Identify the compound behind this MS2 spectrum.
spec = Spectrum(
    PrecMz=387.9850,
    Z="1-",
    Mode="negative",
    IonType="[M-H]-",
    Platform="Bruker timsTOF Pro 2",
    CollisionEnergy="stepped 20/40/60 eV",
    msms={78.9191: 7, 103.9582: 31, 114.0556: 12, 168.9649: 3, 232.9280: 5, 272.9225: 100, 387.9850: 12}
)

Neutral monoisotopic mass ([M-H]-): 387.9850 + 1.0073 = 388.9923 Da
Allowing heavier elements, C14H16BrNO5S fits at -2.5 ppm (RDBE 7).
How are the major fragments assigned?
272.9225 C9H6BrO3S-, loss of C5H9NO2
232.9280 C7H6BrO2S-, loss of C7H9NO3
114.0556 C5H8NO2-, loss of C9H7BrO3S
103.9582 C2O3S-, loss of C12H15BrNO2
78.9191 Br-, loss of C14H15NO5S; bromide
Which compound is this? (2R)-1-{2-[(4-bromophenyl)methanesulfonyl]acetyl}pyrrolidine-2-carboxylic acid, C14H16BrNO5S, SMILES O=C(O)C1CCCN1C(=O)CS(=O)(=O)Cc1ccc(Br)cc1.
